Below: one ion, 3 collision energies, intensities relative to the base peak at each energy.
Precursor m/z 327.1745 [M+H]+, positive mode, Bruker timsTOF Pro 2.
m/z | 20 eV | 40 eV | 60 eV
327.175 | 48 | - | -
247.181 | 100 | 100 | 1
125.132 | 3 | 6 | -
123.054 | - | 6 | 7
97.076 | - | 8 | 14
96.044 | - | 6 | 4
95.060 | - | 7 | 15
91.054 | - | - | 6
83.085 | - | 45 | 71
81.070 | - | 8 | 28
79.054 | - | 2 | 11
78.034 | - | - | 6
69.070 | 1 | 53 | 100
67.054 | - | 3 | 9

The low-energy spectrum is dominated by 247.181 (C15H23N2O+), the high-energy spectrum by 69.070 (C5H9+).
Peak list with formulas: 247.181 C15H23N2O+, 97.076 C5H9N2+, 95.060 C5H7N2+, 83.085 C6H11+, 81.070 C6H9+, 79.054 C6H7+, 69.070 C5H9+. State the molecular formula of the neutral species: C16H26N2O3S. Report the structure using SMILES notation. C1CCC1(c1noc(C2CCC(C(C)C)CC2)n1)S(C)(=O)=O. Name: 3-(1-methanesulfonylcyclobutyl)-5-[(1r,4r)-4-(propan-2-yl)cyclohexyl]-1,2,4-oxadiazole.
